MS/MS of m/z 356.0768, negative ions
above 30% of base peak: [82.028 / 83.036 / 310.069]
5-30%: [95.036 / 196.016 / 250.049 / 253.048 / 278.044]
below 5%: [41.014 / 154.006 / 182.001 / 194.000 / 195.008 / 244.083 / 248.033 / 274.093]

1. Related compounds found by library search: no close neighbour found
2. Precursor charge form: [M+HCOO]-
3. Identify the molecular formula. C12H14ClN5O3
4. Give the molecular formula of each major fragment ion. 95.036 C3H3N4-, 83.036 C2H3N4-, 82.028 C2H2N4-
5. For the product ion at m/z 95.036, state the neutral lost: C10H12ClNO5
6. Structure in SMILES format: COc1cc(CNc2ncn[nH]2)cc(Cl)c1OCC(N)=O
7. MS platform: Orbitrap ID-X, MSn scans merged into one pseudo-MS2
8. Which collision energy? stepped or merged NCE 15/20/40/60
